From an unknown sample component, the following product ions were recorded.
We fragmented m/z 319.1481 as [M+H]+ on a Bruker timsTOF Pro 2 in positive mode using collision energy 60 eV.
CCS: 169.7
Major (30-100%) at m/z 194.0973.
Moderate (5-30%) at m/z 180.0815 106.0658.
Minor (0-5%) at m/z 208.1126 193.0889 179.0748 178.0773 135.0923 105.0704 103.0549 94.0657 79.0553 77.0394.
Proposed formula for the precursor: C17H23N2O2S+. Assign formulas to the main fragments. 135.0923 C8H11N2+, 106.0658 C7H8N+, 105.0704 C8H9+. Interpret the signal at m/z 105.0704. C8H9+. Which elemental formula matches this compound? C17H22N2O2S. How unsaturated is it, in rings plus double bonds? 8. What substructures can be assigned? tertiary amine, aniline nitrogen, sulfonamide, benzene ring. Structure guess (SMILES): Cc1ccc(S(=O)(=O)Nc2ccccc2CN(C)C)c(C)c1. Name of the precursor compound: N-{2-[(dimethylamino)methyl]phenyl}-2,4-dimethylbenzene-1-sulfonamide.
